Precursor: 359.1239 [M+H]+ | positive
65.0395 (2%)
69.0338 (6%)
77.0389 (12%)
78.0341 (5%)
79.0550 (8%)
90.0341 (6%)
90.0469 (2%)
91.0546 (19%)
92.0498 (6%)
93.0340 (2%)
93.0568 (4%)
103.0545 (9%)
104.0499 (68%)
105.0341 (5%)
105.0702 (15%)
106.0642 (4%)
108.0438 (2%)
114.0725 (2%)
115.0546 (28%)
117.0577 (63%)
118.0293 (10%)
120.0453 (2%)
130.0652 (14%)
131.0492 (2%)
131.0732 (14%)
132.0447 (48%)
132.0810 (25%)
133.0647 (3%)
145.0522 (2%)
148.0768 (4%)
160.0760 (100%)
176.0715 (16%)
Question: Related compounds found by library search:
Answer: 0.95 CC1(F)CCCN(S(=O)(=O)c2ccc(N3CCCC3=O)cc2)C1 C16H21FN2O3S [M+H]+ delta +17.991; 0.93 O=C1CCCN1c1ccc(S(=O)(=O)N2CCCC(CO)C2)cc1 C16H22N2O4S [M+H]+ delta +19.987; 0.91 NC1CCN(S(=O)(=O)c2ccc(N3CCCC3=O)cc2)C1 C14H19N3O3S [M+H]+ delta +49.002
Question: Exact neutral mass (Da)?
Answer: 358.1163
Question: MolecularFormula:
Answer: C16H20F2N2O3S
Question: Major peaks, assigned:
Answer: 160.0760 C10H10NO+, 132.0447 C8H6NO+, 117.0577 C8H7N+, 115.0546 C9H7+, 104.0499 C7H6N+
Question: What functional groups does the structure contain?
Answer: lactam; sulfonamide; benzene ring; piperidine
Question: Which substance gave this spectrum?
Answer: 1-{4-[(4,4-difluoro-3-methylpiperidin-1-yl)sulfonyl]phenyl}pyrrolidin-2-one
Question: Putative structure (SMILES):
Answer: CC1CN(S(=O)(=O)c2ccc(N3CCCC3=O)cc2)CCC1(F)F
Question: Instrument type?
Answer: Bruker timsTOF Pro 2
Question: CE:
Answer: 60 eV
Question: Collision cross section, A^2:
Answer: 181.3
